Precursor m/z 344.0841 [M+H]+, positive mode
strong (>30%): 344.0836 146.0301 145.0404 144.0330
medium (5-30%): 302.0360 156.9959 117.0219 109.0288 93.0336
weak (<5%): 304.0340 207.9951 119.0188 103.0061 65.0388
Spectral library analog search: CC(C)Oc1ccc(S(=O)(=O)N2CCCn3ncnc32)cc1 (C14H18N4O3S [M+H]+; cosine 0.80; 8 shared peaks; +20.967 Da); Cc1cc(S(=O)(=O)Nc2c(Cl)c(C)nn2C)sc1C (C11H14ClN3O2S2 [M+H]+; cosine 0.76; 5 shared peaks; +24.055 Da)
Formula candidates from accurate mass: C9H15F2N5O5S (+1.8 ppm), C14H18ClN3O3S (+3.2 ppm), C12H14FN5O4S (+5.2 ppm), C10H14FN9S2 (-8.6 ppm); 94 CHNOPSFCl formulas within 10 ppm
Give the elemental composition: C14H18ClN3O3S
Top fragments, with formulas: 302.0360 C11H13ClN3O3S+; 156.9959 C6H5O3S+; 144.0330 C5H7ClN3+; 117.0219 C4H6ClN2+; 93.0336 C6H5O+
SMILES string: Cc1nn(C)c(NS(=O)(=O)c2ccc(OC(C)C)cc2)c1Cl
Instrument: Bruker timsTOF Pro 2
Energy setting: 20/40/60 eV combined
Collision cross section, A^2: 179.5
